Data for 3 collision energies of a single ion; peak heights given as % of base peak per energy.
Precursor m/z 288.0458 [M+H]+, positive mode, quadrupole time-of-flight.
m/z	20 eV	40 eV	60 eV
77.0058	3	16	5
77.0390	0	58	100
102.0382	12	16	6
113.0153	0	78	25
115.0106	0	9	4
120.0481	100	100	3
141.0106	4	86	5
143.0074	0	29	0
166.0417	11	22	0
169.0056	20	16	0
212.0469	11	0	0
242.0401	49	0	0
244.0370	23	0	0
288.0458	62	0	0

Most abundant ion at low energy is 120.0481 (C4H10NOS+); at high energy it is 77.0390 (C6H5+).
What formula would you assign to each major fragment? 242.0401 C11H13ClNOS+, 212.0469 C10H11ClNO2+, 169.0056 C8H6ClO2+, 166.0417 C9H9ClN+, 141.0106 C7H6ClO+, 120.0481 C4H10NOS+, 113.0153 C6H6Cl+, 102.0382 C4H8NS+. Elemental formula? C12H14ClNO3S. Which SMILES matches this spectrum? O=C(O)C(c1cccc(Cl)c1)N1CCS(=O)CC1.
